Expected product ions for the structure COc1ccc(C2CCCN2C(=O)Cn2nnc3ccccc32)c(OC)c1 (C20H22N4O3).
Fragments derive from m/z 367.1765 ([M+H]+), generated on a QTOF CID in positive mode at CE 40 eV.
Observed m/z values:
>30% at m/z 70.0653 [C4H8N+], 121.0652 [C8H9O+], 151.0759 [C9H11O2+], 191.1072 [C12H15O2+].
5-30% at m/z 83.0728 [C5H9N+], 104.0502, 137.0600 [C8H9O2+], 159.0809 [C11H11O+], 160.0875, 173.1078, 176.0837, 177.0901 [C11H13O2+], 188.1078 [C12H14NO+], 189.0904 [C12H13O2+], 218.1182 [C13H16NO2+], 248.1282 [C14H18NO3+].
